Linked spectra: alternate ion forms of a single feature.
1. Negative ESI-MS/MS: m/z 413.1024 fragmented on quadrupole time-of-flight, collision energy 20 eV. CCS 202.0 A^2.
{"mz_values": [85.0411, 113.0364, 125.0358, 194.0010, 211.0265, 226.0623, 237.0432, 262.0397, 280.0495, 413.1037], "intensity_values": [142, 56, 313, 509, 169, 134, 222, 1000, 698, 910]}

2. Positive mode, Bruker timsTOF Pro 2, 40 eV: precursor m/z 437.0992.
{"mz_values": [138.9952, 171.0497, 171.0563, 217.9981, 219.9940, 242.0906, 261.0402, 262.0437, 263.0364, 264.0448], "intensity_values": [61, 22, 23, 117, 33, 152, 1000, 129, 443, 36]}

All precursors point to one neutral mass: 414.1097 from 413.1024 as [M-H]-; 414.1100 from 437.0992 as [M+Na]+.
Q: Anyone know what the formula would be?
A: C20H19ClN4O4
Q: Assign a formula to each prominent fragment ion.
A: from the [M-H]- precursor, 237.0432 C11H10ClN2O2-; 226.0623 C12H8N3O2-; 194.0010 C9H5ClNO2-; 125.0358 C5H5N2O2-; 85.0411 C3H5N2O-
Q: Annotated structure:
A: COc1ccccc1-c1noc(C(C)NC(=O)CNC(=O)c2ccccc2Cl)n1
